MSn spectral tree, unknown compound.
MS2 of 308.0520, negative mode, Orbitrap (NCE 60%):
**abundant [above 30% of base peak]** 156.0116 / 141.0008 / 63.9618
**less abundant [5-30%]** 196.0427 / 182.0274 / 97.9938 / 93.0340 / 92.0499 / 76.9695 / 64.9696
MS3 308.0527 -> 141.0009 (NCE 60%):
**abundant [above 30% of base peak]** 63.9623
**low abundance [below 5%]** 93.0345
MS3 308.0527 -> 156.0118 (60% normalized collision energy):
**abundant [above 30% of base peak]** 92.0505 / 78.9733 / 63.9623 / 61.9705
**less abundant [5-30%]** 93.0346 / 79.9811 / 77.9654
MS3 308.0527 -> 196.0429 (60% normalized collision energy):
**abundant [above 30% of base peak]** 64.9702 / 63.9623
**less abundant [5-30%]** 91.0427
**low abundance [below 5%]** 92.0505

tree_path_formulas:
C13H14N3O2S2- -(C7H9N3S)-> C6H5O2S-
C13H14N3O2S2- -(C7H8N2S)-> C6H6NO2S-
C13H14N3O2S2- -(C4H4N2S)-> C9H10NO2S-
Q: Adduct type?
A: [M-H]-
Q: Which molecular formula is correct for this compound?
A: C13H15N3O2S2
Q: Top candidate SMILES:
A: O=S(=O)(NC1CCN(c2nccs2)C1)c1ccccc1
